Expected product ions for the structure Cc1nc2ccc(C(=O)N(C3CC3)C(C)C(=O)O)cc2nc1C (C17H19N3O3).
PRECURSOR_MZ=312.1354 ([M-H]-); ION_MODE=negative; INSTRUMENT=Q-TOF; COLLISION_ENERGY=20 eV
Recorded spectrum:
157.0768 16 C10H9N2-
159.0923 8 C10H11N2-
171.0928 66
185.1083 4
187.1243 4
197.1087 32
199.0877 85
199.1225 3
212.1190 2 C13H14N3-
213.1034 15 C13H13N2O-
225.0911 27
238.1348 4 C15H16N3-
240.1146 11 C14H14N3O-
240.1507 76 C15H18N3-
250.1356 11 C16H16N3-
266.1304 10 C16H16N3O-
268.1467 100 C16H18N3O-
312.1358 78 C17H18N3O3-
